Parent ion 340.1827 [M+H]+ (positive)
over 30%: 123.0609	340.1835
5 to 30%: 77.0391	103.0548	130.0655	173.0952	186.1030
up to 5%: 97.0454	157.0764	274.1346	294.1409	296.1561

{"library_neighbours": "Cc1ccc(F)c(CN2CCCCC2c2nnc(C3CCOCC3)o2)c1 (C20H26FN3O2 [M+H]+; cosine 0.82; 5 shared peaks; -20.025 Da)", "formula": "C20H22FN3O", "diagnostic_ions": "77.0391 = phenyl", "groups": "alcohol; benzene ring; pyrazole; aryl fluoride", "smiles": "Cc1ccccc1-c1cc(NCc2cccc(C)c2F)n(CCO)n1", "instrument": "Bruker timsTOF Pro 2", "collision_energy": "stepped 20/40/60 eV", "ccs": "186.2"}
